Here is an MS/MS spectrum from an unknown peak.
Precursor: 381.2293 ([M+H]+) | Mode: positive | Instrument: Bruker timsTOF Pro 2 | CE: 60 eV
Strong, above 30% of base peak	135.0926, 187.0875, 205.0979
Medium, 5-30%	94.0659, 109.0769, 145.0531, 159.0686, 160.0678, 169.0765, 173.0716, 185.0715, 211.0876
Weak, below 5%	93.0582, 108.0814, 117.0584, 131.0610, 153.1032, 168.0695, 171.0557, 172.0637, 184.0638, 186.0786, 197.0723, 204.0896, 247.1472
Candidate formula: C22H28N4O2. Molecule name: 4-{2-[(3,5-dimethyl-1H-pyrazol-1-yl)methyl]morpholin-4-yl}-8-propoxyquinoline. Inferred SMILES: c1(C)cc(C)nn1CC1CN(c2ccnc3c(OCCC)cccc23)CCO1.
